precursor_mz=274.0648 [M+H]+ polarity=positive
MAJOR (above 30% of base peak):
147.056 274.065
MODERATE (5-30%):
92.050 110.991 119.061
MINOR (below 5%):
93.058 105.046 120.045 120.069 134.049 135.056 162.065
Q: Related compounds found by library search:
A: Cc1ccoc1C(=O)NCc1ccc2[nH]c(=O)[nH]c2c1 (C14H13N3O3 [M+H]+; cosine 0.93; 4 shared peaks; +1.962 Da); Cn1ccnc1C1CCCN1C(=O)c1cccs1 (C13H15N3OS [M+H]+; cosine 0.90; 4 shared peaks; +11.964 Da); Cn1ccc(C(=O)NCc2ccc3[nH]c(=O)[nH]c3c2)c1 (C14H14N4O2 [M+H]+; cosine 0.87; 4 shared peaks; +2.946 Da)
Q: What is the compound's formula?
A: C13H11N3O2S
Q: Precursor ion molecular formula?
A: C13H12N3O2S+
Q: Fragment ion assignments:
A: 147.056 C8H7N2O+; 119.061 C7H7N2+; 110.991 C5H3OS+
Q: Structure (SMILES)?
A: C(=O)(NCc1ccc2[nH]c(=O)[nH]c2c1)c1cccs1
Q: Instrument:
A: Bruker timsTOF Pro 2
Q: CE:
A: 20/40/60 eV combined
Q: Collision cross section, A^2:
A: 172.0
